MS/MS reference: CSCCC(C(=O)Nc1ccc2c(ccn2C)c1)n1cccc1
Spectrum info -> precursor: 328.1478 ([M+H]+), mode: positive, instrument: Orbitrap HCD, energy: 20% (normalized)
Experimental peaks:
mass/charge I           label
-----------------------------------
61.0107     5           C2H5S+
106.0651    100         C7H8N+
147.0916    4           C9H11N2+
154.0685    76          C8H12NS+
185.0710    2           C11H9N2O+
213.1025    7           C13H13N2O+
280.1448    49          C17H18N3O+
328.1475    3           C18H22N3OS+
